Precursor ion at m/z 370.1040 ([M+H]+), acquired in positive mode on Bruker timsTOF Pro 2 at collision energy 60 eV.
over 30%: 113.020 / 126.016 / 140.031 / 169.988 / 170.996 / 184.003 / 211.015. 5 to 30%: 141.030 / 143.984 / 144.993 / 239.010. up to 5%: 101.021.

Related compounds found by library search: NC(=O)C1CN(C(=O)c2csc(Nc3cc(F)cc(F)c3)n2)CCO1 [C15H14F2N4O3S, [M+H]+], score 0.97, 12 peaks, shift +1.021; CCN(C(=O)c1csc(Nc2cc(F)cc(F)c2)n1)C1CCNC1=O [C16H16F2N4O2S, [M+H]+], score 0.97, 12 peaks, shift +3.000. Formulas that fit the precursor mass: C16H17F2N3O3S (+2.3 ppm), C13H16ClN7O4 (+4.0 ppm), C13H21F2N3O3S2 (-6.8 ppm), C9H18F3N3O9 (-7.6 ppm), C15H25ClFNO2S2 (-8.7 ppm); 125 CHNOPSFCl formulas within 10 ppm. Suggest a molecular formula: C16H17F2N3O3S. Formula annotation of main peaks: 239.010 C10H5F2N2OS+; 126.016 C6H2F2N+; 113.020 C6H3F2+. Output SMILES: c1c(F)cc(Nc2nc(C(=O)N3CCOC(COC)C3)cs2)cc1F. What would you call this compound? N-(3,5-difluorophenyl)-4-[2-(methoxymethyl)morpholine-4-carbonyl]-1,3-thiazol-2-amine.
